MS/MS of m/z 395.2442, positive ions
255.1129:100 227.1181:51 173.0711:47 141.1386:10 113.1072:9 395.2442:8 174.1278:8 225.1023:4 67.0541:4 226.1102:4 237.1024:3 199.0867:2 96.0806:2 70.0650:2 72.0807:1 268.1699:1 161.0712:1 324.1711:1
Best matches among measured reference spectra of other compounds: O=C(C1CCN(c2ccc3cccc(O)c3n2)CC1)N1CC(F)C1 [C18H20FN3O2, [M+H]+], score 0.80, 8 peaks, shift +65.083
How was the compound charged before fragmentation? [M+H]+
Composition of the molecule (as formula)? C23H30N4O2
Structure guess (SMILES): O=C(C1CCN(c2ccc3cccc(O)c3n2)CC1)N1CCC(N2CCCC2)C1
MS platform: Orbitrap ID-X
Energy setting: NCE 45%
